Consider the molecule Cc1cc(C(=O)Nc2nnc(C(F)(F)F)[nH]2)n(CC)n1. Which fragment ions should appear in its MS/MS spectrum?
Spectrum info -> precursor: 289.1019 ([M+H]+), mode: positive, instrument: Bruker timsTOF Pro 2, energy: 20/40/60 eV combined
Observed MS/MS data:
	69.008 | 3
	83.060 | 19
	91.010 | 6
	109.040 | 94
	111.092 | 31
	137.071 | 24
	159.012 | 25
	179.018 | 17
	243.061 | 3
	261.071 | 7
	289.102 | 100
CCS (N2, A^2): 161.3
